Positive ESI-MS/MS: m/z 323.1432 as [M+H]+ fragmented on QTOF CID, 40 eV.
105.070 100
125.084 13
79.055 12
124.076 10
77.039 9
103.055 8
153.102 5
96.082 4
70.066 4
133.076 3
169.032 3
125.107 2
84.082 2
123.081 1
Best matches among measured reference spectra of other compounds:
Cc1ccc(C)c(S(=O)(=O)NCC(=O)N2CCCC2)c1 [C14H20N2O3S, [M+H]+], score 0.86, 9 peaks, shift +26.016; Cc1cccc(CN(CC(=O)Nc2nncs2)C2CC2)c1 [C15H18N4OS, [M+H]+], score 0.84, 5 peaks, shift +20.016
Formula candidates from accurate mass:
C16H22N2O3S (+2.5 ppm), C11H23ClN6OS (+5.2 ppm), C11H22F4N2O2S (+6.6 ppm), C21H22OS (-10.0 ppm); 45 CHNOPSFCl formulas within 10 ppm
Neutral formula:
C16H22N2O3S
Exercise: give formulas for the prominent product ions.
125.084 C7H11NO+; 124.076 C7H10NO+; 105.070 C8H9+; 79.055 C6H7+; 77.039 C6H5+
In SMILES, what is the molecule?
C(=C)CN1CCC(N(C)S(=O)(=O)c2ccc(C)c(C)c2)C1=O
